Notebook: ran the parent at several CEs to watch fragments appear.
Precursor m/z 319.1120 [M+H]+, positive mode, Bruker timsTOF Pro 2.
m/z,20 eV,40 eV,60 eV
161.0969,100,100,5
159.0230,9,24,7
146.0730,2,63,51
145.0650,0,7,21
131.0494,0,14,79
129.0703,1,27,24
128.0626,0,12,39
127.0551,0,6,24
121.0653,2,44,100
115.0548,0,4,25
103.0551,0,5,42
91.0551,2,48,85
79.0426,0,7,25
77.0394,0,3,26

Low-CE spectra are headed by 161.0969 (C11H13O+); high-CE spectra are headed by 121.0653 (C8H9O+).
1. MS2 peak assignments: 161.0969 C11H13O+, 146.0730 C10H10O+, 145.0650 C10H9O+, 131.0494 C9H7O+, 129.0703 C10H9+, 128.0626 C10H8+, 127.0551 C10H7+, 121.0653 C8H9O+
2. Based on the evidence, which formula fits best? C16H18N2O3S
3. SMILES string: COc1ccc(C(NS(=O)(=O)c2cccnc2)C2CC2)cc1
4. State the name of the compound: N-[cyclopropyl(4-methoxyphenyl)methyl]pyridine-3-sulfonamide
